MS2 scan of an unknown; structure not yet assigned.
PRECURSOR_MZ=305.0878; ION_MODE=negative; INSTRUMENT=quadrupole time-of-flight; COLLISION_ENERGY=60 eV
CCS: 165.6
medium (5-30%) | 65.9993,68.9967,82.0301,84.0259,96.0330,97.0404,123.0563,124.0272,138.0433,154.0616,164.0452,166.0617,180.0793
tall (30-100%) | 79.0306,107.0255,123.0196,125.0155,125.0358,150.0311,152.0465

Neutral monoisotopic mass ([M-H]-): 305.0878 + 1.0073 = 306.0951 Da
We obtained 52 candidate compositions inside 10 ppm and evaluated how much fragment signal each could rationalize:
C13H17ClF2N2O2 +1.4 ppm, 100%
C12H17F2N2O3P +1.9 ppm, 100%
C11H13F3N4O3 +3.6 ppm, 100%
C14H12F2N4O2 +7.3 ppm, 100%
Candidates C11H13F3N4O3 and C14H12F2N4O2 explain the spectrum equally; C11H13F3N4O3 is correct (+3.6 ppm, RDBE 6).
Formulas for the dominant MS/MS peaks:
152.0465 C6H6N3O2-, loss of C5H6F3NO
150.0311 C6H4N3O2-, loss of C5H8F3NO
125.0358 C5H5N2O2-, loss of C6H7F3N2O
123.0196 C5H3N2O2-, loss of C6H9F3N2O
79.0306 C4H3N2-, loss of C7H9F3N2O3
Likely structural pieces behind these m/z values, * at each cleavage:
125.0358 *c1cc(=O)n(C)c(=O)[nH]1
123.0196 *c1cc(=O)n(C)c(=O)[nH]1
Answer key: 3-methyl-6-[3-oxo-4-(2,2,2-trifluoroethyl)piperazin-1-yl]-1,2,3,4-tetrahydropyrimidine-2,4-dione (C11H13F3N4O3); SMILES Cn1c(=O)cc(N2CCN(CC(F)(F)F)C(=O)C2)[nH]c1=O
Caveat: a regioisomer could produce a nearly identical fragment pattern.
